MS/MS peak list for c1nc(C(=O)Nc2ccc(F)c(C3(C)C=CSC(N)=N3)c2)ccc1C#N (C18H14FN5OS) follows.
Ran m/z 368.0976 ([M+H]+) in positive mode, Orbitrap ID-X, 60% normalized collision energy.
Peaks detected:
intense: 121.039, 163.055
moderate: 115.054, 149.035, 161.064, 188.051, 202.032, 274.079
